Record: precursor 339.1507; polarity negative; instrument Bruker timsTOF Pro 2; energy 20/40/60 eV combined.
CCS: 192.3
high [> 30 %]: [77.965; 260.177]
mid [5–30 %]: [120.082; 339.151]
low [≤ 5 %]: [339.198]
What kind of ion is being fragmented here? [M-H]-
Determine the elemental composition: C15H24N4O3S
Annotated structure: Cc1cc(C)cc(NC(=O)CN2CCCN(S(N)(=O)=O)CC2)c1
